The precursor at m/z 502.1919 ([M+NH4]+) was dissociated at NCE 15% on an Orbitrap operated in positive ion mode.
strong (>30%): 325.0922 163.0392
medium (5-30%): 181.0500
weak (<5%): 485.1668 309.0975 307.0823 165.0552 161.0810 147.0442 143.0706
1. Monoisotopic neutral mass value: 484.1581
2. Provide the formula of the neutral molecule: C22H28O12
3. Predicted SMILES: CC(COC1OC(COC(=O)C=Cc2ccc(O)c(O)c2)C(O)C(O)C1O)C1(O)COC(=O)C1
